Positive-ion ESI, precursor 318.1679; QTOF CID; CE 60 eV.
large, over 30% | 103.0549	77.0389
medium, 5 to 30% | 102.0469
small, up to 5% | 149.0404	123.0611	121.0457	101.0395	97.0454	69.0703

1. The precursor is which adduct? [M+H]+
2. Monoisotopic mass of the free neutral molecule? 317.1603
3. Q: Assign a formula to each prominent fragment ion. 102.0469 C8H6+, 77.0389 C6H5+
4. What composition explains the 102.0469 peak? C8H6+
5. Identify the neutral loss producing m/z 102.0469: C8H17F3NO2
6. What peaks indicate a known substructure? 77.0389 = phenyl
7. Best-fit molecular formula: C16H22F3NO2
8. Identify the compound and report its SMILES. CC1CC(NC(C)c2ccccc2OC(F)(F)F)CC(C)O1
